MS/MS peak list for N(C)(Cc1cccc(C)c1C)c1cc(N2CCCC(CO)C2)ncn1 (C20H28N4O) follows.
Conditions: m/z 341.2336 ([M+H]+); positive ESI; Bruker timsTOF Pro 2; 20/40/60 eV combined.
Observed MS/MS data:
77.039/2(C6H5+) 91.055/11(C7H7+) 103.055/2(C8H7+) 104.062/2(C8H8+) 117.071/3(C9H9+)
119.086/62(C9H11+) 191.130/3(C10H15N4+) 221.140/7(C11H17N4O+) 223.156/6(C11H19N4O+) 341.235/100(C20H29N4O+)
CCS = 187.3
